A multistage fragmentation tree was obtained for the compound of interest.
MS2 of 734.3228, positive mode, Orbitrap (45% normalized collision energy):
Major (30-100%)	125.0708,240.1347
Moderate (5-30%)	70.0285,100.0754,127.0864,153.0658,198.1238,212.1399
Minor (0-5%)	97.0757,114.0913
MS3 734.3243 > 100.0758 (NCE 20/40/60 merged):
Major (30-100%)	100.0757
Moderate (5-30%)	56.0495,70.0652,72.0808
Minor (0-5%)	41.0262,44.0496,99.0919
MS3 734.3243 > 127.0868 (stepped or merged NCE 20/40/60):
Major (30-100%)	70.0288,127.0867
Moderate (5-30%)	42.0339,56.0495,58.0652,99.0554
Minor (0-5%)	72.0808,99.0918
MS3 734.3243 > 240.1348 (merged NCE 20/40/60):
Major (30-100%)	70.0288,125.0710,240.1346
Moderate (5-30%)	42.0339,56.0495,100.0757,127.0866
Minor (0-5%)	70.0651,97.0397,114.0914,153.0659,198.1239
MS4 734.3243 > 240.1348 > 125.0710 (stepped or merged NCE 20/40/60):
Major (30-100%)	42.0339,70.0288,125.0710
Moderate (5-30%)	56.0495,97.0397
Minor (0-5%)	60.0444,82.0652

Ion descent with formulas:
C40H50Cl2N5O4+ -(C35H40Cl2N4O3)-> C5H10NO+
C40H50Cl2N5O4+ -(C34H39Cl2N3O3)-> C6H11N2O+
C40H50Cl2N5O4+ -(C29H32Cl2N2O)-> C11H18N3O3+ -(C5H9NO2)-> C6H9N2O+
Question: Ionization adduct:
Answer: [M+H]+
Question: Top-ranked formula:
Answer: C40H49Cl2N5O4
Question: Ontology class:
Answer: Phenylpropanoids and polyketides > Stilbenes
Question: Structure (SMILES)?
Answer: CCOc1cc(C(C)(C)C)ccc1C1=NC(C)(c2ccc(Cl)cc2)C(C)(c2ccc(Cl)cc2)N1C(=O)N1CCN(CC(=O)N2CCOCC2)CC1
